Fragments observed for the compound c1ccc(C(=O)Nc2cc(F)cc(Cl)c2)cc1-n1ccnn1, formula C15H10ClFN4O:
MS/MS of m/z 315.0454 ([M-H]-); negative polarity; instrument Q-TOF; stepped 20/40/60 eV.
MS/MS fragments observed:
**big peaks, over 30%** 287.0394, 315.0459
**mid-size peaks, 5 to 30%** 116.0501, 144.0022, 169.9812, 247.0197
**small peaks, up to 5%** 134.0044
Collision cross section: 180.4
